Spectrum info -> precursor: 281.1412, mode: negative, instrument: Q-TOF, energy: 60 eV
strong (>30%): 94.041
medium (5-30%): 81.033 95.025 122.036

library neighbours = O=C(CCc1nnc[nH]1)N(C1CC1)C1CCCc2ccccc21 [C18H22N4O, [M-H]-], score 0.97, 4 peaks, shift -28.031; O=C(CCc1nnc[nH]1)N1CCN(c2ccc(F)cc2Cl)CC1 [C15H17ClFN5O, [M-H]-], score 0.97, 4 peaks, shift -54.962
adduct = [M-H]-
neutral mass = 282.1481
formula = C16H18N4O
fragments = 122.036 C5H4N3O-, 94.041 C4H4N3-
smiles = O=C(CCc1nnc[nH]1)N1CC2CCC1c1ccccc12
